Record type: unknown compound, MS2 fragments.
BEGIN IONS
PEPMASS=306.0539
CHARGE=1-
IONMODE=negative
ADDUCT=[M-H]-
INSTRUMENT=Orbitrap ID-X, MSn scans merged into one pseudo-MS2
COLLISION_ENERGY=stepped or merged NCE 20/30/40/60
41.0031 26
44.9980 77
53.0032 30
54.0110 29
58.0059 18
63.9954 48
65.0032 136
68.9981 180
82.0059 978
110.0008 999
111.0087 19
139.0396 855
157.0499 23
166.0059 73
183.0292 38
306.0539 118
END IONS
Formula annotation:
C15H14ClNO4
Substructures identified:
amide, benzene ring, aryl chloride
Assigned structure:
CCOc1coc(C(=O)NCc2ccccc2Cl)cc1=O
